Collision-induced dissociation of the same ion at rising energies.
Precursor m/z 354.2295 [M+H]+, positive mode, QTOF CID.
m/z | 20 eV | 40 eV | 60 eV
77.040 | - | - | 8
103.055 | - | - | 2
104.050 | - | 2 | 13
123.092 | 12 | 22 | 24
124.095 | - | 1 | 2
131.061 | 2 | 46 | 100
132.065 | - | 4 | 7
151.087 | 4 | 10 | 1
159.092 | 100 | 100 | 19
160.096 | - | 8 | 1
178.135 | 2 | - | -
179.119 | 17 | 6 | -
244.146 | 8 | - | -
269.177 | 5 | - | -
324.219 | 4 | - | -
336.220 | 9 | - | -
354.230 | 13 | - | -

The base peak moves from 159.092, C10H11N2+, at the lowest energy to 131.061, C8H7N2+, at the highest.
formula: C20H27N5O
smiles: CCn1nc(CNC2CCOC2c2c(C)nn(C)c2C)c2ccccc21
name: (2R,3S)-N-[(1-ethyl-1H-indazol-3-yl)methyl]-2-(1,3,5-trimethyl-1H-pyrazol-4-yl)oxolan-3-amine
